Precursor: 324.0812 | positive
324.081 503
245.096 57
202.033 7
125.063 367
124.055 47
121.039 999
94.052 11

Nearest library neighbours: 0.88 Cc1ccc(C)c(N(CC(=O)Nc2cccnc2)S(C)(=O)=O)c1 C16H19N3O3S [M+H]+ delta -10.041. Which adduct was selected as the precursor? [M+H]+. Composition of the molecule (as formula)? C14H14FN3O3S. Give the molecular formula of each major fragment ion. 245.096 C13H12FN3O+; 124.055 C7H7FN+; 121.039 C6H5N2O+. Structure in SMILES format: CS(=O)(=O)N(CC(=O)Nc1cccnc1)c1cccc(F)c1. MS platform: Orbitrap ID-X. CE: merged NCE 20/30/60.
